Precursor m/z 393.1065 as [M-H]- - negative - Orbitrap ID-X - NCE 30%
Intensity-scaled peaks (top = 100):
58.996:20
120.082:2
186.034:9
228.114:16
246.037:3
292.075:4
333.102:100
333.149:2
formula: C17H22N4O3S2
smiles: Cc1cc(C)cc(NC(=O)c2cn(C)nc2S(=O)(=O)N2CCSCC2)c1
name: N-(3,5-DIMETHYLPHENYL)-1-METHYL-3-(THIOMORPHOLINE-4-SULFONYL)-1H-PYRAZOLE-4-CARBOXAMIDE
